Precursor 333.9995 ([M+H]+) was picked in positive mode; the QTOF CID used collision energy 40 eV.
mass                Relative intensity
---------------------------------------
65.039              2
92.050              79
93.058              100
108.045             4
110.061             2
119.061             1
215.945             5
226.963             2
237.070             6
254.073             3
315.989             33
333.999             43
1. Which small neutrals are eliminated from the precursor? H2O (water) to 315.989
2. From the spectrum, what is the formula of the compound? C14H9BrFN3O
3. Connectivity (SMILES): O=c1c2cc(Br)cc(F)c2ncn1Cc1cccnc1
